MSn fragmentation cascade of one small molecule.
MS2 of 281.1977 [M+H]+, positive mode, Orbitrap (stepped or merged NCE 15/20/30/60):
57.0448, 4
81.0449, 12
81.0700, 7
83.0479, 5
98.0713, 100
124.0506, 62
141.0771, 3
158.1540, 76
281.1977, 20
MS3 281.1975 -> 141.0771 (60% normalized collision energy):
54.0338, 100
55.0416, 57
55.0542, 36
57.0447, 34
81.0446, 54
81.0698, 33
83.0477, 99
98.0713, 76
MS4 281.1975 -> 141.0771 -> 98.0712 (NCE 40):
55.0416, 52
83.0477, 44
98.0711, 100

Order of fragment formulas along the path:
C14H25N4O2+ -(C9H16O)-> C5H9N4O+ -(CHNO)-> C4H8N3+
formula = C14H24N4O2
smiles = Cn1nccc1NC(=O)NC(C)(CO)C1CCCCC1
name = 1-(2-cyclohexyl-1-hydroxypropan-2-yl)-3-(1-methyl-1H-pyrazol-5-yl)urea
